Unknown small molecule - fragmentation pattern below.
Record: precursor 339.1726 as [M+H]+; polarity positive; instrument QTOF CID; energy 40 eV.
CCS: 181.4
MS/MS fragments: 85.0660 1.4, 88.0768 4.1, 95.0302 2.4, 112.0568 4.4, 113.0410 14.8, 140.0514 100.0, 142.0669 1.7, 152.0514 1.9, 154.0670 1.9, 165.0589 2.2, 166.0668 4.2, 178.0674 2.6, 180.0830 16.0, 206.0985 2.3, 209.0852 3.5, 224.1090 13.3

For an [M+H]+ ion, the uncharged species has mass 339.1726 - 1.0073 = 338.1653 Da.
Formula: C17H23FN2O4, +3.4 ppm, RDBE 7 (one of 45 candidates at 10 ppm).
Breaking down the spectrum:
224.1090 C12H15FNO2+, loss of C5H9NO2
180.0830 C10H11FNO+, loss of C7H13NO3
166.0668 C9H9FNO+, loss of C8H15NO3
140.0514 C7H7FNO+, loss of C10H17NO3
113.0410 C6H6FO+, loss of C11H18N2O3
112.0568 C6H7FN+, loss of C11H17NO4
88.0768 C4H10NO+, loss of C13H14FNO3
Substructures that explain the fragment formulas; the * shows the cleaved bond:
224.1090 *CNc1cc(F)ccc1OCC1CCCO1
113.0410 *Oc1ccc(F)cc1*
112.0568 *Nc1cc(F)ccc1*
88.0768 *N1CCOCC1
Everything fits O=C(CNc1cc(F)ccc1OCC1CCCO1)N1CCOCC1, a C17H23FN2O4 molecule.
